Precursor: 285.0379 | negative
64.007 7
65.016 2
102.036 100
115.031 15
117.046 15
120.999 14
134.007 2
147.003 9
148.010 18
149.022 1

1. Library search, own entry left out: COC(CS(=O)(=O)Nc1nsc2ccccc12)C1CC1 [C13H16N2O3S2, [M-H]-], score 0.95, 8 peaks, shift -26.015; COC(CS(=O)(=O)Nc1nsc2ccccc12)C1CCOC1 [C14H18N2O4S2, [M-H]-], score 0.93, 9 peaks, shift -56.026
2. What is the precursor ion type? [M-H]-
3. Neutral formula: C11H14N2O3S2
4. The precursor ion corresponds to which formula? C11H13N2O3S2-
5. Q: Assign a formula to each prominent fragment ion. 148.010 C7H4N2S-; 147.003 C7H3N2S-
6. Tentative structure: COC(C)CS(=O)(=O)Nc1nsc2ccccc12
7. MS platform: Bruker timsTOF Pro 2
8. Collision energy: 60 eV
9. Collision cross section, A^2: 161.6
